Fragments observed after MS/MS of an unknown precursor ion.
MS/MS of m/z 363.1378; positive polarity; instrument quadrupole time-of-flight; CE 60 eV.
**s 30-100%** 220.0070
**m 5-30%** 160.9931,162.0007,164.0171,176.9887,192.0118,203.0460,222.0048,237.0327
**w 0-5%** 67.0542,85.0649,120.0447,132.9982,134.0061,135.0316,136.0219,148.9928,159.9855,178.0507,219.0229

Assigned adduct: [M+H]+. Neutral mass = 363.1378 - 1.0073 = 362.1305 Da.
10 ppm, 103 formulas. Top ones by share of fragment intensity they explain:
C11H22N8O2S2 -0.5 ppm, 86%
C17H20FN4O2P -0.7 ppm, 80%
C12H21F3N2O7 +1.2 ppm, 84%
C18H22N2O4S +1.4 ppm, 95%
C13H17F3N6O3 -2.5 ppm, 89%
The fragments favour C18H22N2O4S (+1.4 ppm; RDBE 9).
Sub-formulas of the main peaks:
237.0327 C10H9N2O3S+, loss of C8H14O
220.0070 C10H6NO3S+, loss of C8H17NO
203.0460 C10H7N2O3+, loss of C8H16OS
The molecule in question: methyl 4-oxo-3-[(oxolan-2-yl)methyl]-2-(propylsulfanyl)-3,4-dihydroquinazoline-7-carboxylate (C18H22N2O4S), SMILES CCCSc1nc2cc(C(=O)OC)ccc2c(=O)n1CC1CCCO1.
